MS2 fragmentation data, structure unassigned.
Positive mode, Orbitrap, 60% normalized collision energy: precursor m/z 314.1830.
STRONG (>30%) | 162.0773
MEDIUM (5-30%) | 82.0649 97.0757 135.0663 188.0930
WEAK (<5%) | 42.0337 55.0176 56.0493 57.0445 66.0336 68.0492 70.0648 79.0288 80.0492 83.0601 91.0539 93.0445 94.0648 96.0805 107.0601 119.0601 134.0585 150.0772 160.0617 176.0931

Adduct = [M+H]+
Neutral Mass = 313.1763
Formula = C14H19N9
Rdbe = 10
Smiles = Cc1nnc2ccc(N3CC(N(C)CCn4ccnn4)C3)nn12
